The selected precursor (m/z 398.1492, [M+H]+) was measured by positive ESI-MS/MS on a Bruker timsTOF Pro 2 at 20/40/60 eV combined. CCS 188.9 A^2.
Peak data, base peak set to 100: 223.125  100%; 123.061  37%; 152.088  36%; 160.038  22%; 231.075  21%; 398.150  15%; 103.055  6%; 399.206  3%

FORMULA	C19H19F4N3O2
SMILES	CN(CC(=O)NCCc1ccc(F)cc1)CC(=O)Nc1ccc(F)c(F)c1F
